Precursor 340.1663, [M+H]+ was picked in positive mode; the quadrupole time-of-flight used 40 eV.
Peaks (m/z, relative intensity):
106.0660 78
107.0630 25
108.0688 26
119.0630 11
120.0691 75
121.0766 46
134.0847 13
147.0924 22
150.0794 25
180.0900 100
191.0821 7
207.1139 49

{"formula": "C19H21N3O3", "groups": "amide, lactam, methoxy, aniline nitrogen, benzene ring", "smiles": "COCC(=O)Nc1ccc(NC2CCN(c3ccccc3)C2=O)cc1"}
